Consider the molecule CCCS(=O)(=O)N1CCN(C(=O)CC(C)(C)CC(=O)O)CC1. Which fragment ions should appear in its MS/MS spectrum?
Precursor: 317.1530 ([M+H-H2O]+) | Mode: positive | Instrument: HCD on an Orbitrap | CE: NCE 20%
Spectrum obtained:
m/z 79.0206 intensiteit 14 <C2H7OS+>
m/z 166.9943 intensiteit 5
m/z 185.0052 intensiteit 8
m/z 193.0988 intensiteit 4
m/z 237.9962 intensiteit 4
m/z 247.0880 intensiteit 31
m/z 258.0916 intensiteit 4
m/z 267.0947 intensiteit 16
m/z 289.1579 intensiteit 29 <C13H25N2O3S+>
m/z 317.1525 intensiteit 100 <C14H25N2O4S+>
